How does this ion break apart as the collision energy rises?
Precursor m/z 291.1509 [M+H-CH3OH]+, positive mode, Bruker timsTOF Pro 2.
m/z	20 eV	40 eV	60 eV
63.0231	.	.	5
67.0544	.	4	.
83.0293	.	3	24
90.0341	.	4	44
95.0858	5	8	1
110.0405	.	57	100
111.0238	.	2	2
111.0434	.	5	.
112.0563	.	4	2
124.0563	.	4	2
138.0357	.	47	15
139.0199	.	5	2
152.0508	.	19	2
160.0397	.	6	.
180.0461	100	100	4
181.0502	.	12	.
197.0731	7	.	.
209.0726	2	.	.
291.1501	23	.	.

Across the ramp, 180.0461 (C9H7FNO2+) is the base peak at the low end and 110.0405 (C6H5FN+) at the high end.
Write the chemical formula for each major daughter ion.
180.0461 C9H7FNO2+, 152.0508 C8H7FNO+, 138.0357 C7H5FNO+, 110.0405 C6H5FN+, 90.0341 C6H4N+
Which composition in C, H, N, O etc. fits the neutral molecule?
C17H23FN2O3
Give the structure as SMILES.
COC1(C)CC(NC(=O)c2ccc(F)c(NC(C)=O)c2)C1(C)C
